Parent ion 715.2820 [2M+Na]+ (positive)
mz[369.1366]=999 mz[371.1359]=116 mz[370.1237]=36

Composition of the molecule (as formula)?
C17H22N4O2S
Which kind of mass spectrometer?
Bruker timsTOF Pro 2
CE:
40 eV
Collision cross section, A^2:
270.1
